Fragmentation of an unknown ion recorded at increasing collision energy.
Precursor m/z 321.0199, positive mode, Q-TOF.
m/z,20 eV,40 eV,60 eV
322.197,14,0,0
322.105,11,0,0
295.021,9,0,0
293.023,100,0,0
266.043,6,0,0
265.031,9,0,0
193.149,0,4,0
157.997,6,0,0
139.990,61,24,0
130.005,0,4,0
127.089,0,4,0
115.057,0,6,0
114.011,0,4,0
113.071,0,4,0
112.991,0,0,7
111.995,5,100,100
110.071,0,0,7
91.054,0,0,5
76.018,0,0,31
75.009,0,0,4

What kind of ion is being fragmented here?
[M+H-NH3]+
MolecularFormula:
C15H13Cl2N3O2
Best-matching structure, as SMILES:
CC(NC(=O)c1ncccc1Cl)(C(N)=O)c1cccc(Cl)c1
